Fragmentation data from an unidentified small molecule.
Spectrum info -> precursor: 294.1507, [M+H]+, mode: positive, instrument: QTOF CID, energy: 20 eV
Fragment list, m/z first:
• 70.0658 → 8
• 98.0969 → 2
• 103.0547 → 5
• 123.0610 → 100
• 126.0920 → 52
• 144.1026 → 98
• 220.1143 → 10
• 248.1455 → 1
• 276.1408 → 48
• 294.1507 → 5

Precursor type [M+H]+; M(neutral) = 294.1507 - 1.0073 = 293.1434 Da.
Formula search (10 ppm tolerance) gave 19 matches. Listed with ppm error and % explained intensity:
C16H20FNO3 +2.4 ppm, 100%
C10H21FN5O2P +5.9 ppm, 83%
C9H17F2N7O2 +7.7 ppm, 83%
best_formula=C16H20FNO3 ppm_error=+2.4 rdbe=7
Identify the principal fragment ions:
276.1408 C16H19FNO2+, loss of water (H2O)
220.1143 C13H15FNO+, loss of C3H6O2
144.1026 C7H14NO2+, loss of C9H7FO
126.0920 C7H12NO+, loss of C9H9FO2
123.0610 C8H8F+, loss of C8H13NO3
103.0547 C8H7+, loss of C8H14FNO3
70.0658 C4H8N+, loss of C12H13FO3
Fragment-to-structure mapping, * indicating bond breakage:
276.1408 *C(=O)C(C)CN(C(=O)C(C)c1ccccc1F)C1CC1
220.1143 *CN(C(=O)C(C)c1ccccc1F)C1CC1
144.1026 *N(CC(C)C(=O)O)C1CC1
123.0610 *C(C)c1ccccc1F
The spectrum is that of 3-[N-cyclopropyl-2-(2-fluorophenyl)propanamido]-2-methylpropanoic acid, C16H20FNO3, SMILES CC(CN(C(=O)C(C)c1ccccc1F)C1CC1)C(=O)O.
